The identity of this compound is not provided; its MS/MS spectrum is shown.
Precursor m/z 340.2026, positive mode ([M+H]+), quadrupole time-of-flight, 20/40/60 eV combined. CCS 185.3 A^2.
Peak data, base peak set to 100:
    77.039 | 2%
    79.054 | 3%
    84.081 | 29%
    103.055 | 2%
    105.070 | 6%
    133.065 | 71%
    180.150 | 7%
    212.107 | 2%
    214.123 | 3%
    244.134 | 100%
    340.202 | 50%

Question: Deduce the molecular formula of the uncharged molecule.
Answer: C20H25N3O2
Question: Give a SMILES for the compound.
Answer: Cc1cc(C)n(CC2CCCN2C(=O)Cc2ccc3c(c2)CCO3)n1
